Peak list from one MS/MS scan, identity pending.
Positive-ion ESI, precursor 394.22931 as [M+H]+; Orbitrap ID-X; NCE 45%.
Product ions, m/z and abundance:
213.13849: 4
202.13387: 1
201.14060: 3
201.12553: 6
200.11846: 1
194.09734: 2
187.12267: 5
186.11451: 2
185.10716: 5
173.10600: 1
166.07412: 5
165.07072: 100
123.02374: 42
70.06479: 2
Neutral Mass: 393.2216
Precursor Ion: C24H29FN3O+
Fragments: 213.13849 C14H17N2+, 201.12553 C12H15N3+, 187.12267 C12H15N2+, 185.10716 C12H13N2+, 165.07072 C10H10FO+, 123.02374 C7H4FO+
Formula: C24H28FN3O
Rdbe: 12
Class: Organic oxygen compounds > Organooxygen compounds > Carbonyl compounds
Groups: ketone; tertiary amine; aniline nitrogen; benzene ring; piperidine; aryl fluoride
Smiles: C(CCC(=O)c1ccc(F)cc1)N1CCC2C(C1)c1cccc3c1N2CCN3C
Name: lumateperone
